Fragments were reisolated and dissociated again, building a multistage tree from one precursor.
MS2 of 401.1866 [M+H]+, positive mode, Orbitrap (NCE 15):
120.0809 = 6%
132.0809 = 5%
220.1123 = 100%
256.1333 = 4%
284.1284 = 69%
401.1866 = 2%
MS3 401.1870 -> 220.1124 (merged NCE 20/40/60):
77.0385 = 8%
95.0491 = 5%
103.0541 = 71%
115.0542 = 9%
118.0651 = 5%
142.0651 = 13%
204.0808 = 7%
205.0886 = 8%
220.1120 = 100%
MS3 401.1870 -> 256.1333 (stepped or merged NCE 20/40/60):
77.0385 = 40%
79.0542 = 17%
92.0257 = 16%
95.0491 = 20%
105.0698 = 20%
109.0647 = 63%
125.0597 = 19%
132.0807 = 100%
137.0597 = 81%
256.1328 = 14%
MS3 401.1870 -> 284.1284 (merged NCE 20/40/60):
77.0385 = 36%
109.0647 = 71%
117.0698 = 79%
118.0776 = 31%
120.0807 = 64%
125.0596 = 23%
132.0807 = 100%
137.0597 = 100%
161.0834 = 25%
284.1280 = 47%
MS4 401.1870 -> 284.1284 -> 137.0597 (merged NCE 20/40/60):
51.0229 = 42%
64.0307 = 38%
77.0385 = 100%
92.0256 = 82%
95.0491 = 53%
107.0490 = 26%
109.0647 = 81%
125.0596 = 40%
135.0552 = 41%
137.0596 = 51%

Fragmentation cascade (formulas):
C25H25N2O3+ -(C9H11NO3)-> C16H14N+
C25H25N2O3+ -(C9H7NO)-> C16H18NO2+
C25H25N2O3+ -(C8H7N)-> C17H18NO3+ -(C9H9NO)-> C8H9O2+
{"formula": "C25H24N2O3", "smiles": "COc1ccc(OCC(=O)NCC(c2ccccc2)c2c[nH]c3ccccc23)cc1"}
